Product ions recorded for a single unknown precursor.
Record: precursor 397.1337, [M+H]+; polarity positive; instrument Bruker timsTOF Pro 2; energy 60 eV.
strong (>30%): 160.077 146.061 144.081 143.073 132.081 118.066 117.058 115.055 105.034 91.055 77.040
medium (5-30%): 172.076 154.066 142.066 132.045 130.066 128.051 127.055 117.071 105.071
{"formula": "C20H20N4O3S", "smiles": "n1c(-c2cccc(OC)c2)nsc1NC(=O)c1ccccc1N1CCOCC1", "name": "N-[3-(3-methoxyphenyl)-1,2,4-thiadiazol-5-yl]-2-(morpholin-4-yl)benzamide"}
